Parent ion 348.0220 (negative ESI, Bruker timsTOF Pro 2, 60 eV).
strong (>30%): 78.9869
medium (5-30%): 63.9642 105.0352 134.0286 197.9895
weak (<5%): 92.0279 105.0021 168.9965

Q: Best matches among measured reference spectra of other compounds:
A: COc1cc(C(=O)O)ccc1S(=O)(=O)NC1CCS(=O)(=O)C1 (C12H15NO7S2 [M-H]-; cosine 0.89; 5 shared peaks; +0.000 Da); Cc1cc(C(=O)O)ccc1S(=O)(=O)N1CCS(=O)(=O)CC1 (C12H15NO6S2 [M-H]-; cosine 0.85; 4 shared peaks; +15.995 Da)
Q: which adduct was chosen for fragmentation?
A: [M-H]-
Q: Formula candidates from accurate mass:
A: C12H15NO7S2 (+0.8 ppm), C8H15Cl2FN5O3P (+5.5 ppm), C7H11Cl2F2N7O3 (+7.0 ppm), C11H16N3O4PS2 (-7.8 ppm); 119 CHNOPSFCl formulas within 10 ppm
Q: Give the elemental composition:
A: C12H15NO7S2
Q: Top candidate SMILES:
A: COc1cc(C(=O)O)ccc1S(=O)(=O)N1CCS(=O)(=O)CC1
